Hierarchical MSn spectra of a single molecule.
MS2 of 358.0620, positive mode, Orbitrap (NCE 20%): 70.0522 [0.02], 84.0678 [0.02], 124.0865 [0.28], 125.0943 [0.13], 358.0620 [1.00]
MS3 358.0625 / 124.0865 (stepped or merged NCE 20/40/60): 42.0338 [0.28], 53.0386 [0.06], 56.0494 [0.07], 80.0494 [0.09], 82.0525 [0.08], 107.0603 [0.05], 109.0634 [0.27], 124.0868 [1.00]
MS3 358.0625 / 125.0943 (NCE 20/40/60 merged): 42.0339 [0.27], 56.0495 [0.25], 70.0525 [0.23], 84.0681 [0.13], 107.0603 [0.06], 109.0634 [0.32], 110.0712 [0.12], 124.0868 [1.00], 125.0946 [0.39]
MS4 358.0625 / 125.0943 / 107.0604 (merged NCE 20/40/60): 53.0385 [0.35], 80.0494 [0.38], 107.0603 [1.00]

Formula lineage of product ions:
C14H17ClN3O4S+, minus C8H7ClO4S gives C6H10N3+
C14H17ClN3O4S+, minus C8H6ClO4S gives C6H11N3+, minus H4N gives C6H7N2+
ADDUCT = [M+H]+
FORMULA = C14H16ClN3O4S
SMILES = CCc1nn(C)cc1NS(=O)(=O)c1cc2c(cc1Cl)OCCO2
